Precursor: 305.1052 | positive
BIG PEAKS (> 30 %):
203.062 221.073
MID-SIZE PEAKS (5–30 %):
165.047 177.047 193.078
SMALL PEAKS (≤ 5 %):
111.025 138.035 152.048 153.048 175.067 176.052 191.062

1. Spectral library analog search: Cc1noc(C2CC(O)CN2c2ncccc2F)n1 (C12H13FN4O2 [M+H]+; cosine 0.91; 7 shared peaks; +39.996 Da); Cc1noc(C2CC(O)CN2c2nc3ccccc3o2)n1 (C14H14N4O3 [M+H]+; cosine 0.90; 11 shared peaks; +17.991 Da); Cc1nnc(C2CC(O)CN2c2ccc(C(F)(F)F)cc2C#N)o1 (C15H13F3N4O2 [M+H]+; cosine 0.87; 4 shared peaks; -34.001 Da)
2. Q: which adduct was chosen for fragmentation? [M+H]+
3. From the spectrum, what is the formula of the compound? C14H13FN4O3
4. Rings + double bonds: 10
5. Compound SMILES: Cc1noc(C2CC(O)CN2c2nc3cc(F)ccc3o2)n1
6. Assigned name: (3S,5R)-1-(5-fluoro-1,3-benzoxazol-2-yl)-5-(3-methyl-1,2,4-oxadiazol-5-yl)pyrrolidin-3-ol
7. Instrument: Bruker timsTOF Pro 2
8. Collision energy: 40 eV
9. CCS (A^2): 165.2
